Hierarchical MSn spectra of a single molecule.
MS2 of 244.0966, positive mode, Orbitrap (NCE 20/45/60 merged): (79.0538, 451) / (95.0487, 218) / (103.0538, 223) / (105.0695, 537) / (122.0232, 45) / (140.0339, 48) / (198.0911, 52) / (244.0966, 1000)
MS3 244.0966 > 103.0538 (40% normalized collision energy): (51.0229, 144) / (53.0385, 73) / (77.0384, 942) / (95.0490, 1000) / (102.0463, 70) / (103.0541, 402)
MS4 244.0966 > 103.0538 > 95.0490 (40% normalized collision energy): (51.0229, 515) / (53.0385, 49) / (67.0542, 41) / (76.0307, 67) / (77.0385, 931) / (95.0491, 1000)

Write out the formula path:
C14H14NO3+ -(C6H7NO3)-> C8H7+
1. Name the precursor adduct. [M+H]+
2. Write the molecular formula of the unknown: C14H13NO3
3. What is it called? 1-(3,4-dimethylphenyl)-6-oxo-1,6-dihydropyridine-3-carboxylic acid
4. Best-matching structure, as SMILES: Cc1ccc(-n2cc(C(=O)O)ccc2=O)cc1C
